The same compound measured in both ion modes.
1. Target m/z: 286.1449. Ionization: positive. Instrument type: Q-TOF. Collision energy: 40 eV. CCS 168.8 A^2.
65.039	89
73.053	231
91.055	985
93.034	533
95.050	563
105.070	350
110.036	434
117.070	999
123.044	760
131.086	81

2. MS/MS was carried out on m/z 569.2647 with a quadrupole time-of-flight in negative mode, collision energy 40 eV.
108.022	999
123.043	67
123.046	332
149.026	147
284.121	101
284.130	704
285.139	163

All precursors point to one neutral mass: 285.1376 from 286.1449 as [M+H]+; 285.1360 from 569.2647 as [2M-H]-.
{"formula": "C17H19NO3", "fragments": "from the [2M-H]- precursor, 284.130 C17H18NO3-; 149.026 C8H5O3-; 123.046 C7H7O2-; 108.022 C6H4O2-", "smiles": "c1cccc(CCCNC(=O)COc2ccc(O)cc2)c1"}
